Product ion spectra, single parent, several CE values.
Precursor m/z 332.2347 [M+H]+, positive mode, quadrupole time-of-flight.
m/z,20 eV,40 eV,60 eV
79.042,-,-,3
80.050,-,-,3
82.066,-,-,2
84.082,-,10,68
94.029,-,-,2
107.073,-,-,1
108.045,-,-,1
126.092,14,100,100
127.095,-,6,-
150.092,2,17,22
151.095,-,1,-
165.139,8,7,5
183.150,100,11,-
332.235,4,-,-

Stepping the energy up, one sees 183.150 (C10H19N2O+) lose its lead to 126.092 (C7H12NO+).
1. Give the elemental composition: C19H29N3O2
2. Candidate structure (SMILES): CC(=O)N(CC1CCCN1C(=O)c1cc(CC(C)C)c[nH]1)C1CC1
